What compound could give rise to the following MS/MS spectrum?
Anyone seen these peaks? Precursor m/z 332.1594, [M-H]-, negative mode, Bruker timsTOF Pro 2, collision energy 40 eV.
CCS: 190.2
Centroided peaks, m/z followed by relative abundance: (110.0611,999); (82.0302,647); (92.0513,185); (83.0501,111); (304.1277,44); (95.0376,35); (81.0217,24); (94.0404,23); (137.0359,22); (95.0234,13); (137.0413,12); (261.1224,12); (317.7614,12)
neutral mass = 333.1664
precursor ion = C15H21F3N3O2-
fragments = 304.1277 C13H17F3N3O2-, 110.0611 C6H8NO-, 95.0376 C5H5NO-, 83.0501 C5H7O-, 82.0302 C4H4NO-
neutral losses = C2H4 (ethylene) to 304.1277
formula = C15H22F3N3O2
rdbe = 5
groups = amide; tertiary amine; piperidine; trifluoromethyl
smiles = CCc1noc(C)c1C(=O)NCC1CCN(CC(F)(F)F)CC1
